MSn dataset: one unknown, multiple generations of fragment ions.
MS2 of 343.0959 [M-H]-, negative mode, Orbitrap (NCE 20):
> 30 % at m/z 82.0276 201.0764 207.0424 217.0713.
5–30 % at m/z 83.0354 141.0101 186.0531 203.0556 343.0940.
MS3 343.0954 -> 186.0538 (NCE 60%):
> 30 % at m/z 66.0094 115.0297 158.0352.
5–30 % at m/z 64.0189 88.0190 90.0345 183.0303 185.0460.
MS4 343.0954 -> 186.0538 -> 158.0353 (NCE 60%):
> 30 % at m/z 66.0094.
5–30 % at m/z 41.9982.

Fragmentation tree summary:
C17H16ClN4O2- -(C8H10ClO)-> C9H6N4O- -(CH2N)-> C8H4N3O-
So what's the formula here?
C17H17ClN4O2
Structure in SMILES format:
c1(NCc2cccc(OC)c2OCc2ccc(Cl)cc2)ncn[nH]1
